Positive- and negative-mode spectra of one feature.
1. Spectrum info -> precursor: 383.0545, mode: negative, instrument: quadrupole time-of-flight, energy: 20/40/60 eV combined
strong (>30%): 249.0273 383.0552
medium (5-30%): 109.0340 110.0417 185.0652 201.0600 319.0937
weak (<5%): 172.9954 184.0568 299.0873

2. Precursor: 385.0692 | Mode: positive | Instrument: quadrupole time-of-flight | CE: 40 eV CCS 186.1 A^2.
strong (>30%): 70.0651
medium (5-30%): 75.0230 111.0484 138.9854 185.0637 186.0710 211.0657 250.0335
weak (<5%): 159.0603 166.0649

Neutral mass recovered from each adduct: 384.0618 from 383.0545 as [M-H]-, 384.0619 from 385.0692 as [M+H]+.
Q: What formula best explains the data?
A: C16H17FN2O4S2
Q: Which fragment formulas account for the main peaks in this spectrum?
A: from the [M-H]- precursor, 110.0417 C6H5FN-
Q: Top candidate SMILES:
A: O=S(=O)(Nc1cccc(F)c1)c1ccc(S(=O)(=O)N2CCCC2)cc1
